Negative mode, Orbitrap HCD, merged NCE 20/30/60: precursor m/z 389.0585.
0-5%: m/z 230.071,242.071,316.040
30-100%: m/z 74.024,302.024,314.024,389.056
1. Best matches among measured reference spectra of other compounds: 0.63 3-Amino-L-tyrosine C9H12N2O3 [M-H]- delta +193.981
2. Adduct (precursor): [M-H]-
3. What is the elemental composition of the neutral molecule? C18H16Cl2N4O2
4. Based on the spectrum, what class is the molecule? Indoles and derivatives / Indoles
5. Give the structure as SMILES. Nc1ccc(-c2cc(Cl)c(Cl)c3[nH]c4c(c23)CN(C(=O)CO)CC4)cn1
